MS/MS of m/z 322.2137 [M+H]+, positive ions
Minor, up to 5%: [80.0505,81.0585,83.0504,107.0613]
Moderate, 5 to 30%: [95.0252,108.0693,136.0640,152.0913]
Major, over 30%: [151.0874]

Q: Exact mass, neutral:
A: 321.2052
Q: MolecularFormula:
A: C17H27N3O3
Q: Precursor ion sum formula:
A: C17H28N3O3+
Q: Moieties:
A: amide; morpholine; pyrazole
Q: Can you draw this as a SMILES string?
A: c1(C(=O)N2CC(C)(C)OC3(CCOC3)C2)cc(C(C)(C)C)n[nH]1
Q: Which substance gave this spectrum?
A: 9-(3-tert-butyl-1H-pyrazole-5-carbonyl)-7,7-dimethyl-2,6-dioxa-9-azaspiro[4.5]decane
Q: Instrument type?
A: Bruker timsTOF Pro 2
Q: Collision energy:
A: 60 eV
